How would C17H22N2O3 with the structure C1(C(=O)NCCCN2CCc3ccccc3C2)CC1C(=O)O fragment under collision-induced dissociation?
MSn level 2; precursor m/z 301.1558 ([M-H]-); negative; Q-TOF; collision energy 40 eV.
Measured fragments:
strong (>30%): 84.046
medium (5-30%): 301.152 160.116 142.068 130.066 130.063 117.071 105.070 103.055 91.056
Ion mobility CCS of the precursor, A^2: 175.8
